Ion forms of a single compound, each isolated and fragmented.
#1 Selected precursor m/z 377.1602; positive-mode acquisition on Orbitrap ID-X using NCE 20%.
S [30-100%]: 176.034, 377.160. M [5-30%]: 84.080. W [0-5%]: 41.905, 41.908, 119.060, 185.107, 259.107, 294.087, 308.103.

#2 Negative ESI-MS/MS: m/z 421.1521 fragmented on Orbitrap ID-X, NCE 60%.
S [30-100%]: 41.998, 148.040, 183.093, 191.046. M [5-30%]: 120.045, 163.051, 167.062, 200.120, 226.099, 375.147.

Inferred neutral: 376.1529 from 377.1602 as [M+H]+; 376.1539 from 421.1521 as [M+HCOO]-
Neutral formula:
C21H20N4O3
Determine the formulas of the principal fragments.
from the [M+H]+ precursor, 176.034 C9H6NO3+; 84.080 C5H10N+
Any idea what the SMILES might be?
O=C1COc2ccc(C(=O)N3CCCCC3c3nc4ccccc4[nH]3)cc2N1
